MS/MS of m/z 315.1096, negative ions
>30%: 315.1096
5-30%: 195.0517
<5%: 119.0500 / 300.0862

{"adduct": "[M-H]-", "candidate_formulas": "C15H16N4O4 (-0.9 ppm), C12H20ClF3N2O2 (+1.1 ppm), C15H22ClFN2S (-2.4 ppm); 25 CHNOPSFCl formulas within 5 ppm", "formula": "C15H16N4O4", "precursor_ion": "C15H15N4O4-", "fragments": "300.0862 C14H12N4O4-, 195.0517 C7H7N4O3-", "smiles": "COc1nc(CNC(=O)c2ccc(C(C)=O)cc2)nc(OC)n1", "name": "4-acetyl-N-[(4,6-dimethoxy-1,3,5-triazin-2-yl)methyl]benzamide", "instrument": "Orbitrap ID-X", "collision_energy": "20% (normalized)"}
